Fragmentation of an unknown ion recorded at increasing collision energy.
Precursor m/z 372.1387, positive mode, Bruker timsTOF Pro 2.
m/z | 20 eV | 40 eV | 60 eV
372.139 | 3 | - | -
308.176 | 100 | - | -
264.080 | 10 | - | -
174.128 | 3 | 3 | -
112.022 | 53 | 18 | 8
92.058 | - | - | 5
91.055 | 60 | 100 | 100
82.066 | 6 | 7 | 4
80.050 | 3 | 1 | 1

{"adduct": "[M+H]+", "formula": "C19H21N3O3S", "name": "1-(1-phenylmethanesulfonylpiperidin-4-yl)-2,3-dihydro-1H-1,3-benzodiazol-2-one", "smiles": "O=c1[nH]c2ccccc2n1C1CCN(S(=O)(=O)Cc2ccccc2)CC1"}
